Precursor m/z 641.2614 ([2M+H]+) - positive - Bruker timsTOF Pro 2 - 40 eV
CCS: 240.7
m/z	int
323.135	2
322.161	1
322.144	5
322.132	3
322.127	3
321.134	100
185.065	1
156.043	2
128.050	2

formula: C18H16N4O2
smiles: Cn1cnc2c(c1=O)CCN(C(=O)c1ccc3ccccc3n1)C2
